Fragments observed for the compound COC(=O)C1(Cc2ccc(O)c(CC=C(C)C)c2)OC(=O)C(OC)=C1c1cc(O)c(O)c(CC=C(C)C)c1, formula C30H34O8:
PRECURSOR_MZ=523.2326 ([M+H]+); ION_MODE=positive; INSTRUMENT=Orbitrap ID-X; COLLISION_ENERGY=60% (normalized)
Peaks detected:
# Large, 30-100%
133.0647 [C9H9O+],157.1012 [C12H13+],175.1120 [C12H15O+]
# Medium, 5-30%
57.0697 [C4H9+],69.0696 [C5H9+],91.0542 [C7H7+],119.0488 [C8H7O+],121.0645 [C8H9O+]
# Small, 0-5%
105.0693 [C8H9+],117.0696 [C9H9+],119.0854 [C9H11+],137.0598 [C8H9O2+],142.0779 [C11H10+],160.0877 [C11H12O+],263.0712 [C17H11O3+],331.0476
